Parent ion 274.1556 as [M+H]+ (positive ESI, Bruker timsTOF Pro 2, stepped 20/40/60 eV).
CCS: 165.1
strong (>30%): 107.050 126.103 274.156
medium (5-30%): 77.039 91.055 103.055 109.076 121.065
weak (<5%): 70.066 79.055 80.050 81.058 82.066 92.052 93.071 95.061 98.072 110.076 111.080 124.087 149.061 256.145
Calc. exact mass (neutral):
273.1477
Which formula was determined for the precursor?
C15H20N3O2+
Which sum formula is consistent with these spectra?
C15H19N3O2
Structural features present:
amide; phenol; benzene ring; pyrazole
Report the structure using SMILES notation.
CCc1c(NC(=O)CCc2cccc(O)c2)cnn1C
